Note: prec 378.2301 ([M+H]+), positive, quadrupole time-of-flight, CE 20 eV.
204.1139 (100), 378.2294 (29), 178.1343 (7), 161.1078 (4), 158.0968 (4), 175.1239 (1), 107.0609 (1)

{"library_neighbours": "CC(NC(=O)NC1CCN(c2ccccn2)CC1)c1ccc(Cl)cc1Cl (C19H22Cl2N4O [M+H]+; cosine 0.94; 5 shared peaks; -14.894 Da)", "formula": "C22H27N5O", "smiles": "Cc1cccc2[nH]cc(CCNC(=O)NC3CCN(c4ccccn4)CC3)c12"}
